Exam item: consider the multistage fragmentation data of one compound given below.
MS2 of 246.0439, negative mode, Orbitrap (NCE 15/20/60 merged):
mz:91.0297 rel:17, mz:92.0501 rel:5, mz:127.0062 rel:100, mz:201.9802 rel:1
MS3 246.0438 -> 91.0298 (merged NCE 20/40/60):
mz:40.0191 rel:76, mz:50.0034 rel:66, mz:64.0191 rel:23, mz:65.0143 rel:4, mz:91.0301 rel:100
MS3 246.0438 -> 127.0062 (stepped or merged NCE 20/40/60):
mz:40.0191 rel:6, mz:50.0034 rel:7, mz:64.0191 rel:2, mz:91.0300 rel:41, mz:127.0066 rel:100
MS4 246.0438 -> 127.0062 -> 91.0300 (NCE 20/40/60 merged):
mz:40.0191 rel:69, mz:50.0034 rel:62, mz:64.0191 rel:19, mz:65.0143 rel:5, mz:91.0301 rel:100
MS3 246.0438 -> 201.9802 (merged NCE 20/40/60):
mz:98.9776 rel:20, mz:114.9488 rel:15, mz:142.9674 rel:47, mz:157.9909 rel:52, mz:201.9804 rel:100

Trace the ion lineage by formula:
C12H9ClN3O- -(C7H6ClNO)-> C5H3N2-
C12H9ClN3O- -(C7H5NO)-> C5H4ClN2- -(ClH)-> C5H3N2-
C12H9ClN3O- -(C3H8)-> C9HClN3O-
1. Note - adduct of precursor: [M-H]-
2. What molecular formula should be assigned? C12H10ClN3O
3. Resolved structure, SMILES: O=C(Nc1ccccc1)Nc1ccnc(Cl)c1
4. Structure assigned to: Forchlorfenuron
